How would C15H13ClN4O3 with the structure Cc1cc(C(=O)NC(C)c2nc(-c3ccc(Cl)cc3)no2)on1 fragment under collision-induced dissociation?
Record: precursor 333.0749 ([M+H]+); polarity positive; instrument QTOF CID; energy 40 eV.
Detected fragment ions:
mz,intensity,formula
82.0291,14,C4H4NO+
110.0243,100,C5H4NO2+
138.0108,2,
153.0218,5,C7H6ClN2+
153.0667,15,C7H9N2O2+
